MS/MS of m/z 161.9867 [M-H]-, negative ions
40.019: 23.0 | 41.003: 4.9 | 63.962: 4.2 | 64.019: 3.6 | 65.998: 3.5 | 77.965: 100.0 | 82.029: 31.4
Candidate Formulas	C4H5NO4S (+0.3 ppm), C7H2ClN3 (+1.5 ppm)
Formula	C4H5NO4S
Fragments	82.029 C4H4NO-; 77.965 NO2S-; 40.019 C2H2N-
Rdbe	3
Smiles	CC1=CC(=O)NS(=O)(=O)O1
Name	Acesulfame
Instrument	Orbitrap ID-X
Collision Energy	NCE 60
